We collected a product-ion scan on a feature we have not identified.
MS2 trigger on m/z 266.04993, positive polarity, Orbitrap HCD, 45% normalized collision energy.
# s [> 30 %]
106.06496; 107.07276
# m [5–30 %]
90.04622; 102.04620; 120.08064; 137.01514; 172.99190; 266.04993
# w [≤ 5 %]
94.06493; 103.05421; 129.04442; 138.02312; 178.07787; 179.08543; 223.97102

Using [M+H]+, the arithmetic 266.04993 - 1.0073 gives 265.0427 Da for M.
Candidates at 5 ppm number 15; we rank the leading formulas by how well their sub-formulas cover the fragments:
C9H10ClF2N3O2 -1.2 ppm, 98%
C10H14ClFNO2P -3.1 ppm, 98%
C8H10F2N3O3P -0.5 ppm, 97%
C14H13Cl2N +0.6 ppm, 97%
Equal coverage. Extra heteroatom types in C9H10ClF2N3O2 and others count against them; C14H13Cl2N stands (+0.6 ppm, RDBE 8).
Formulas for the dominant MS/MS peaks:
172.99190 C8H7Cl2+, loss of C6H7N
137.01514 C8H6Cl+, loss of C6H8ClN
107.07276 C7H9N+, loss of C7H5Cl2
106.06496 C7H8N+, loss of C7H6Cl2
90.04622 C7H6+, loss of C7H8Cl2N
Conclusion: 4-(3,4-Dichlorophenethyl)aniline, C14H13Cl2N, C(Cc1ccc(Cl)c(Cl)c1)c1ccc(N)cc1.
